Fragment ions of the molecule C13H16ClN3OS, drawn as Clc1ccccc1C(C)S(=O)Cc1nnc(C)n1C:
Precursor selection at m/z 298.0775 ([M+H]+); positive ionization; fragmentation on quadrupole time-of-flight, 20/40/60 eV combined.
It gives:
low abundance, up to 5%: 96.0558, 103.0548, 139.0315, 142.0439
less abundant, 5 to 30%: 159.0463
abundant, over 30%: 111.0794, 160.0543
CCS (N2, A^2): 159.7
